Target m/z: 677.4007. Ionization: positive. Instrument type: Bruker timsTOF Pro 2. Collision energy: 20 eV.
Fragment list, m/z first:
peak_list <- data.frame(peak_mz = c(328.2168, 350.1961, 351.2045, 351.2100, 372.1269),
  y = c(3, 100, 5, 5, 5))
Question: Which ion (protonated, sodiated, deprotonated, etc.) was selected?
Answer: [2M+Na]+
Question: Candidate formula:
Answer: C18H25N5O
Question: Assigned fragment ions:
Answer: 350.1961 C18H25N5NaO+
Question: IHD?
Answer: 9
